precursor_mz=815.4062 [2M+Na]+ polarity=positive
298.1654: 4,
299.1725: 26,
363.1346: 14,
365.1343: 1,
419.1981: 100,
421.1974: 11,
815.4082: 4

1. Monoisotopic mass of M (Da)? 396.2083
2. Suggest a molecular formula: C20H32N2O4S
3. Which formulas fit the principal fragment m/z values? 363.1346 C16H24N2NaO4S+, 299.1725 C16H24N2NaO2+
4. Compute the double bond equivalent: 6
5. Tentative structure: CCCCN1CCOCC1C(=O)Nc1cccc(CS(=O)(=O)C(C)(C)C)c1
6. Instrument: Bruker timsTOF Pro 2
7. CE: 20/40/60 eV combined
8. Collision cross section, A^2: 281.8
